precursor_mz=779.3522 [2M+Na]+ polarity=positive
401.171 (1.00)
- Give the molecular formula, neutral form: C20H22N6O2
- Parent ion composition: C40H44N12NaO4+
- Instrument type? Bruker timsTOF Pro 2
- Collision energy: 20 eV
- CCS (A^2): 259.3
